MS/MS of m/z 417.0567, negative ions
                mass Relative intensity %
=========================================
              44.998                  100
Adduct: [M+HCOO]-
Neutral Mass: 372.0586
Formula: C17H17BrN4O
Precursor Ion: C18H18BrN4O3-
Smiles: COc1ccc2nccc(N3CC(Cn4cc(Br)cn4)C3)c2c1
Name: 4-{3-[(4-bromo-1H-pyrazol-1-yl)methyl]azetidin-1-yl}-6-methoxyquinoline
Instrument: Orbitrap ID-X
Collision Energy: 20% (normalized)
